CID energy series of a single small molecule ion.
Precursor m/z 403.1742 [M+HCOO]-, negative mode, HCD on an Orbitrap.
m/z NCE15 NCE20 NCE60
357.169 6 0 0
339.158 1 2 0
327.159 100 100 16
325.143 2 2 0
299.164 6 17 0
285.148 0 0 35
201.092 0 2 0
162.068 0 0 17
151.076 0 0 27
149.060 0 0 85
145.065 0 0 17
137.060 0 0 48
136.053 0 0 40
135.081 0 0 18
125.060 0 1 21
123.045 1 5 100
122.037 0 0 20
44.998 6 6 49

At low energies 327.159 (C20H23O4-) dominates the spectrum; 123.045 (C7H7O2-) does so at high energies.
formula: C21H26O5
class: Hydroxysteroids
name: prednisone
smiles: CC12C=CC(=O)C=C1CCC1C2C(=O)CC2(C)C1CCC2(O)C(=O)CO
